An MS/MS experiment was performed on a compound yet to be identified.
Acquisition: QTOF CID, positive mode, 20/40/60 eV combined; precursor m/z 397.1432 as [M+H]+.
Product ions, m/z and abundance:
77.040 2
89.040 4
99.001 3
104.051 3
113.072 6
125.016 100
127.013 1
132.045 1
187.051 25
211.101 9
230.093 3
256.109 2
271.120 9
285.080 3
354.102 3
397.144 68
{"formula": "C21H21ClN4O2", "smiles": "O=C(c1nn(-c2ccccc2)cc1O)N1CCN(Cc2ccc(Cl)cc2)CC1"}
